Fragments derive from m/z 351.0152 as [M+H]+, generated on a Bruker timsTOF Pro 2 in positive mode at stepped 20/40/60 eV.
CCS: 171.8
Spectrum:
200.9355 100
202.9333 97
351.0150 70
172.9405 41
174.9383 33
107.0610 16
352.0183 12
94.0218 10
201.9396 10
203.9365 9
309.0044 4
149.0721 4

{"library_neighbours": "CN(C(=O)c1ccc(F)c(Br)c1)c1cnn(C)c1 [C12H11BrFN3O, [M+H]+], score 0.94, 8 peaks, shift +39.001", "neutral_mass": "350.0066", "formula": "C15H12BrFN2O2", "neutral_losses": "C2H2O (ketene) to 309.0044", "smiles": "CC(=O)Nc1ccc(NC(=O)c2ccc(F)cc2Br)cc1"}
